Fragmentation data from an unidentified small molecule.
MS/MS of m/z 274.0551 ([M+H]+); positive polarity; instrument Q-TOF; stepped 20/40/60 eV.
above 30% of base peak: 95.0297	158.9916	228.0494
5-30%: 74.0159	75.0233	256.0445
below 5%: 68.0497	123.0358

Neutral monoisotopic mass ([M+H]+): 274.0551 - 1.0073 = 273.0478 Da
32 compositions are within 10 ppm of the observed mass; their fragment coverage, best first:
C10H10F2N3O2P -0.2 ppm, 100%
C11H12FNO4S +2.6 ppm, 100%
C9H9F2N5OS -6.5 ppm, 100%
C11H12FNO4S or C10H10F2N3O2P? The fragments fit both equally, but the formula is C11H12FNO4S (+2.6 ppm, RDBE 6).
Sub-formulas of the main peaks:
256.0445 C11H11FNO3S+, loss of water (H2O)
228.0494 C10H11FNO2S+, loss of formic acid (or H2O + CO) (CH2O2)
158.9916 C6H4FO2S+, loss of C5H9NO2
95.0297 C6H4F+, loss of C5H9NO4S
75.0233 C6H3+, loss of C5H10FNO4S
The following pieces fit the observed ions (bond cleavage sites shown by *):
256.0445 *C(=O)C1CCN(S(=O)(=O)c2cccc(F)c2)C1
228.0494 *C1CCN(S(=O)(=O)c2cccc(F)c2)C1
158.9916 *S(=O)(=O)c1cccc(F)c1
95.0297 *c1cccc(F)c1
Pretty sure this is O=C(O)C1CCN(S(=O)(=O)c2cccc(F)c2)C1 - formula checks out as C11H12FNO4S.
